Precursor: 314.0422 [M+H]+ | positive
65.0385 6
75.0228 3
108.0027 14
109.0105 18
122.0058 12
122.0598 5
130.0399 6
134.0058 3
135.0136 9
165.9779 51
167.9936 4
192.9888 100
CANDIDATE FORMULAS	C13H12ClNO6 (-1.2 ppm), C15H11N3OS2 (+1.8 ppm), C12H12FN3O2S2 (-1.8 ppm), C12H4FN7O3 (-3.3 ppm); 41 CHNOPSFCl formulas within 5 ppm
FORMULA	C15H11N3OS2
FRAGMENTS	192.9888 C8H5N2S2+; 135.0136 C7H5NS+; 134.0058 C7H4NS+; 122.0598 C7H8NO+; 75.0228 C6H3+
GROUPS	amide; benzene ring; thiazole
SMILES	O=C(NC(=S)Nc1nc2ccccc2s1)c1ccccc1
INSTRUMENT	Orbitrap ID-X, MSn scans merged into one pseudo-MS2
COLLISION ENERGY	merged NCE 15/20/40/60
